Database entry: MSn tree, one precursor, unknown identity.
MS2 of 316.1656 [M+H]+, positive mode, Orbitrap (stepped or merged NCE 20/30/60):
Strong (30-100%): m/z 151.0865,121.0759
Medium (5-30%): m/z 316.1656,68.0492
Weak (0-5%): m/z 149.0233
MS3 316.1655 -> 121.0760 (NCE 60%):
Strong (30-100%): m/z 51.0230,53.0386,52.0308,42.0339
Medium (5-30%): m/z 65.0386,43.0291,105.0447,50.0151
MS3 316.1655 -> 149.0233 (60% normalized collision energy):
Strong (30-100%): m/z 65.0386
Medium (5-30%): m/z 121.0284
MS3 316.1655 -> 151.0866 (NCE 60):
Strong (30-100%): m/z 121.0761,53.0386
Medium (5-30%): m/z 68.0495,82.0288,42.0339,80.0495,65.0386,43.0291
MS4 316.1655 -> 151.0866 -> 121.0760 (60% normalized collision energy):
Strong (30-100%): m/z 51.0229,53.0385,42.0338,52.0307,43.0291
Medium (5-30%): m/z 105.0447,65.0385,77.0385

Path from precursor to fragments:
C17H22N3O3+ -(C10H13NO3)-> C7H9N2+
C17H22N3O3+ -(C9H11NO2)-> C8H11N2O+ -(CH2O)-> C7H9N2+
Formula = C17H21N3O3
Smiles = Cc1ccccc1OCC(=O)NCc1nn(C)c2c1COCC2
